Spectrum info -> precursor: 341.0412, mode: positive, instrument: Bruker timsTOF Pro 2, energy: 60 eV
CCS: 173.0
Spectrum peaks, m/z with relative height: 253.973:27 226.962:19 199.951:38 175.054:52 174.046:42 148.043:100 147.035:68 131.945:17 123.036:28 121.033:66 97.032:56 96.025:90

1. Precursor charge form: [M+H]+
2. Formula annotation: C13H14BrFN4O
3. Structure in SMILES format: CCCNC(=O)Cn1cc(Br)c(-c2ccc(F)cn2)n1
4. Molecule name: 2-[4-bromo-3-(5-fluoropyridin-2-yl)-1H-pyrazol-1-yl]-N-propylacetamide
